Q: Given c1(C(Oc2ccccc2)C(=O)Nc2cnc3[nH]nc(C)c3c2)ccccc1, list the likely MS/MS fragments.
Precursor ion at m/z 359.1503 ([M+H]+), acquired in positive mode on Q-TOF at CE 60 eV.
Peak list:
**+++, > 30 %** 121.064 148.075
**++, 5–30 %** 80.038 94.053 107.048 120.056 236.107 237.114
